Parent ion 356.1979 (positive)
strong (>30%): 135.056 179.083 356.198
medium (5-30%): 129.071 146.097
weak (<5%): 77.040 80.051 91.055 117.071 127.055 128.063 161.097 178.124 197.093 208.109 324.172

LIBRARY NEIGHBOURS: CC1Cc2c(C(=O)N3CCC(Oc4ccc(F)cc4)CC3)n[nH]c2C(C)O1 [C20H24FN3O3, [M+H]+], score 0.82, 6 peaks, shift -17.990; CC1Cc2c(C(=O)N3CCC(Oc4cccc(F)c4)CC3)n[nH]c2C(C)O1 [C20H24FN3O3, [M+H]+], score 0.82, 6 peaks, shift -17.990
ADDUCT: [M+H]+
FORMULA: C20H25N3O3
SMILES: COCC1(c2ccccc2)CN(C(=O)c2n[nH]c3c2CC(C)OC3C)C1
INSTRUMENT: Bruker timsTOF Pro 2
COLLISION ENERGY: 20/40/60 eV combined
CCS: 189.5
